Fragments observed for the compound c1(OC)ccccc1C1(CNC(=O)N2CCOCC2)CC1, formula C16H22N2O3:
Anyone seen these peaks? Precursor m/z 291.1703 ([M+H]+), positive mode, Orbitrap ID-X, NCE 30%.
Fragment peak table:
204.102 6 C12H14NO2+
161.096 86 C11H13O+
146.073 5 C10H10O+
133.065 5 C9H9O+
131.082 11 C5H11N2O2+
119.049 7 C8H7O+
114.055 100 C5H8NO2+
107.049 3 C7H7O+
105.070 6 C8H9+
91.054 7 C7H7+
88.076 32 C4H10NO+
70.029 34 C3H4NO+
42.034 2 C2H4N+
